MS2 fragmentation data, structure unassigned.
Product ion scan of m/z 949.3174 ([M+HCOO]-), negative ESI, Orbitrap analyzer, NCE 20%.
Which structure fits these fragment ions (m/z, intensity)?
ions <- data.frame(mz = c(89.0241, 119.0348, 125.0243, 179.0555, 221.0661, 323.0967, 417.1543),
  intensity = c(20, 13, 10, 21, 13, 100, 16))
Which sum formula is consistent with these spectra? C40H56O23
Structural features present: alcohol, methoxy, glycoside, benzene ring
Structure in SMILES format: COc1cc(C2OCC3C(c4cc(OC)c(OC5OC(COC6OC(CO)C(O)C(O)C6O)C(O)C(O)C5O)c(OC)c4)OCC23)cc(OC)c1OC1OC(CO)C(O)C(O)C1O
